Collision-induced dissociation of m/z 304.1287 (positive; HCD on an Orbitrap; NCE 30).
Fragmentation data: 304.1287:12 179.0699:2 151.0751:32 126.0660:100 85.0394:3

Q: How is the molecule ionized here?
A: [M+H]+
Q: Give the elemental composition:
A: C15H17N3O4
Q: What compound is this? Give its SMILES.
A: COc1cc(NC(=O)Cc2ccc(OC)c(OC)c2)ncn1
